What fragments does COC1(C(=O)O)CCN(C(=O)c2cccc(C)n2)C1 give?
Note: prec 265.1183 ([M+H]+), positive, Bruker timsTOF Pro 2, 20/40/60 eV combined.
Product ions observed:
m/z 92.0501 (85) C6H6N+
m/z 100.0760 (8) C5H10NO+
m/z 120.0451 (15) C7H6NO+
m/z 138.0557 (3) C7H8NO2+
m/z 201.1032 (3) C12H13N2O+
m/z 205.0981 (4) C11H13N2O2+
m/z 219.1138 (27) C12H15N2O2+
m/z 265.1194 (100) C13H17N2O4+
Ion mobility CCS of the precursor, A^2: 158.5
